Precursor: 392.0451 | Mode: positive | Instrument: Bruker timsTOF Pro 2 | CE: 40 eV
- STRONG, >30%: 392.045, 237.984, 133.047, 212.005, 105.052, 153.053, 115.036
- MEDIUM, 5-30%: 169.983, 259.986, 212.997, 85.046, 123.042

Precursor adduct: [M+H]+. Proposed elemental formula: C15H13ClF3N3O2S. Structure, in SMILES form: C1CC(C(=O)Nc2nc(-c3ccccc3Cl)ns2)(C(F)(F)F)CCO1.
